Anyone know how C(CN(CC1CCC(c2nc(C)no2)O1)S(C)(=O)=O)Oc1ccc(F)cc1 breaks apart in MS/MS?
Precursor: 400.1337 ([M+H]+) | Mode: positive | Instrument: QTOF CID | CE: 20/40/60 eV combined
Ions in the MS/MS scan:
82.0652 7
83.0492 12 C5H7O+
93.0338 8 C6H5O+
109.0453 7 C7H6F+
111.0575 12
112.0761 4
122.0275 15 C3H8NO2S+
123.0604 5 C8H8F+
126.0919 8
138.0482 21
149.0715 11 C8H9N2O+
151.0562 5 C9H8FO+
166.0712 5
167.0821 31
209.1166 6
210.1237 6 C10H16N3O2+
237.1162 5
288.1022 73
290.0996 5
400.1343 100 C17H23FN3O5S+
Ion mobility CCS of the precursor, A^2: 183.5
